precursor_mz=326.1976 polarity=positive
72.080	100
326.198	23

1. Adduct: [M+H]+
2. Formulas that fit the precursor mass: C18H23N5O (+0.2 ppm), C18H31NS2 (+1.6 ppm), C15H24FN5O2 (-3.3 ppm), C17H27NO5 (+4.3 ppm); 11 CHNOPSFCl formulas within 5 ppm
3. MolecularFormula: C18H23N5O
4. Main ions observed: 72.080 C4H10N+
5. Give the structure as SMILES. CN(C)CCn1cnc2cc(NC(=O)CCn3cccc3)ccc21
6. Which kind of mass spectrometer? Orbitrap ID-X
7. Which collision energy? 20% (normalized)
